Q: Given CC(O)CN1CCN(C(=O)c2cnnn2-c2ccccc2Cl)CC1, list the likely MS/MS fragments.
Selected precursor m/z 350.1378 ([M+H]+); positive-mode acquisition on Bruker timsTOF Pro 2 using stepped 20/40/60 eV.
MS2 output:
S over 30% | 114.0919, 127.1235, 145.1340, 150.0110, 171.1132, 178.0060, 180.0200, 350.1388
M 5 to 30% | 84.0689, 84.0816, 98.0973, 111.0001, 113.0717, 123.0001, 143.1183, 195.1133
